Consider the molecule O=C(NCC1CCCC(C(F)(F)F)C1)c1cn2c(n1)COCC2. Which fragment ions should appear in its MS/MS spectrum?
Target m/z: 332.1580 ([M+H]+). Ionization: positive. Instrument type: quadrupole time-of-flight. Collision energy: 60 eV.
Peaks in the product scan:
79.0293; 9.5 | 107.0247; 69.0 | 125.0353; 2.2 | 150.0676; 2.0 | 151.0510; 100.0
Collision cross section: 182.4
